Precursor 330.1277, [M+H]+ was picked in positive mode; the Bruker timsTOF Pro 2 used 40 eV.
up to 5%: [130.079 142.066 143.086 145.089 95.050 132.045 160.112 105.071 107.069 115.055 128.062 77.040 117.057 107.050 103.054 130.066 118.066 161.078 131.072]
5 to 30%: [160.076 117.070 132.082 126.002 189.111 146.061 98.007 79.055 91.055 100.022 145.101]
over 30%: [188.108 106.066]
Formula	C17H19N3O2S
Groups	amide, benzene ring, thiazole
Smiles	Cc1ncc(C(=O)NCc2cccc(NC(=O)C3CCC3)c2)s1
